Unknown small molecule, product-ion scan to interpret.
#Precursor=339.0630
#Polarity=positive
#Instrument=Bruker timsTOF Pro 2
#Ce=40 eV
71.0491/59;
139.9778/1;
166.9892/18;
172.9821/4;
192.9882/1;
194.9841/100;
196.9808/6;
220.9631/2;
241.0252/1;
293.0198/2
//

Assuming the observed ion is [M+H]+, M is 339.0630 - 1.0073 = 338.0557 Da.
Candidates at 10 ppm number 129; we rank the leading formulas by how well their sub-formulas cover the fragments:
C14H17ClF2O3S +0.7 ppm, 99%
C13H17F2O4PS +1.2 ppm, 99%
C12H13F3N2O4S +2.7 ppm, 99%
C15H15FN2O2S2 -0.5 ppm, 97%
C12H12Cl2N8 -1.4 ppm, 96%
The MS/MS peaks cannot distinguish C12H13F3N2O4S from C14H17ClF2O3S. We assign C12H13F3N2O4S (+2.7 ppm error, RDBE 6).
Product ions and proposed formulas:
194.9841 C5H2F3N2OS+, loss of C7H12O3
166.9892 C4H2F3N2S+, loss of C8H12O4
71.0491 C4H7O+, loss of C8H7F3N2O3S
Structural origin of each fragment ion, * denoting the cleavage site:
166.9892 *Nc1nc(*)c(C(F)(F)F)s1
71.0491 *C1CCCO1
Structure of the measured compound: ethyl 2-(oxolane-2-amido)-5-(trifluoromethyl)-1,3-thiazole-4-carboxylate, C12H13F3N2O4S, CCOC(=O)c1nc(NC(=O)C2CCCO2)sc1C(F)(F)F.
